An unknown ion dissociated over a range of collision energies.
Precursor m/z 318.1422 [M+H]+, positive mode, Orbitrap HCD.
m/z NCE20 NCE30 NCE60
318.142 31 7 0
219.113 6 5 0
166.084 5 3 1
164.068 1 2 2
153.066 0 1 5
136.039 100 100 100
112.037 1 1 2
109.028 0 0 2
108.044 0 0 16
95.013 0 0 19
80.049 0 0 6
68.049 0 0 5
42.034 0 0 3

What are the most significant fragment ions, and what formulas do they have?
136.039 C7H6NO2+; 108.044 C6H6NO+
Formula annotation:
C14H18F3N3O2
Q: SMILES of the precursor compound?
Cn1cc(C(=O)NC2CCN(CC(F)(F)F)CC2)ccc1=O
